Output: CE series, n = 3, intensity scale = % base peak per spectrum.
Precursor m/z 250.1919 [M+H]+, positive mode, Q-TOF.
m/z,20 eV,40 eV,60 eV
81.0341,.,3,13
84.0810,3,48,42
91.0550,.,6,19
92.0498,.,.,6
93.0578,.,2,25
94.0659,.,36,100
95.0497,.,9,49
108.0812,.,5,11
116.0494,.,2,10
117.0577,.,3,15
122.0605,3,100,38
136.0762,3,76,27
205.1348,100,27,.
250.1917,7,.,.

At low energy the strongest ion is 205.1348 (C12H17N2O+), but at high energy 94.0659 (C6H8N+) outgrows it.
Which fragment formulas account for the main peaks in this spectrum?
205.1348 C12H17N2O+, 136.0762 C8H10NO+, 122.0605 C7H8NO+, 117.0577 C8H7N+, 108.0812 C7H10N+, 94.0659 C6H8N+, 93.0578 C6H7N+, 91.0550 C7H7+
What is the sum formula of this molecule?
C14H23N3O
What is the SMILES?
Cc1ccc(O)c(CN2CCCC(N(C)C)C2)n1
